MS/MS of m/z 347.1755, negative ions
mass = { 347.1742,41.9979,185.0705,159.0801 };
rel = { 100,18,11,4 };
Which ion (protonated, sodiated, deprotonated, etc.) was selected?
[M-H]-
Identify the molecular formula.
C22H24N2O2
Fragment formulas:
185.0705 C11H9N2O-; 159.0801 C11H11O-; 41.9979 CNO-
Neutral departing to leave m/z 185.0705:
C11H14O
Class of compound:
Organoheterocyclic compounds > Indoles and derivatives > Indoles
Structure, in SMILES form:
O=C(NCCc1c[nH]c2ccccc12)C1(c2ccccc2)CCOCC1
MS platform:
Orbitrap ID-X
Energy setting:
NCE 20%
